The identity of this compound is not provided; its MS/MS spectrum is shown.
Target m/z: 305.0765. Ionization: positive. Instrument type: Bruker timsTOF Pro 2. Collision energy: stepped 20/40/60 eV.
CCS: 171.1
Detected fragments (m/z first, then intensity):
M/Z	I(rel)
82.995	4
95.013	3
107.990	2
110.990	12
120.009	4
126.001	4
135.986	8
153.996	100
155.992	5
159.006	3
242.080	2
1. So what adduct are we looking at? [M+H]+
2. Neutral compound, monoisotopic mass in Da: 304.0682
3. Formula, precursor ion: C15H14FN2O2S+
4. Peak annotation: 153.996 C6H4NO2S+, 82.995 C4H3S+
5. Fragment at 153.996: C6H4NO2S+
6. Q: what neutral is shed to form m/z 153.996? C9H10FN
7. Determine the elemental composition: C15H13FN2O2S
8. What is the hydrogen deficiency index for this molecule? 10
9. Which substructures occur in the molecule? amide; benzene ring; thiophene; aryl fluoride
10. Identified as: N2-[1-(3-fluorophenyl)cyclopropyl]thiophene-2,4-dicarboxamide
11. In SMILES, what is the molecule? NC(=O)c1csc(C(=O)NC2(c3cccc(F)c3)CC2)c1
